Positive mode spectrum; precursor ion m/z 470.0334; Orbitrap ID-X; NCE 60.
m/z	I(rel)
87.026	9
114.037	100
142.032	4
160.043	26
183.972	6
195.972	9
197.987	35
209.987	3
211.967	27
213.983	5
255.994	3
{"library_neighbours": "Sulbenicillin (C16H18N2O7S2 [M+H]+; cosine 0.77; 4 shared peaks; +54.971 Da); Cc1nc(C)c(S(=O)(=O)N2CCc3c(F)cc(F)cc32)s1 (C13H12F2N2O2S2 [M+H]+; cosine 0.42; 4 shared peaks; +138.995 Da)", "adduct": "[M+H]+", "formula": "C19H17Cl2N3O5S", "class": "Organic acids and derivatives > Carboxylic acids and derivatives > Amino acids, peptides, and analogues", "smiles": "Cc1onc(-c2c(Cl)cccc2Cl)c1C(=O)NC1C(=O)N2C1SC(C)(C)C2C(=O)O", "name": "dicloxacillin"}
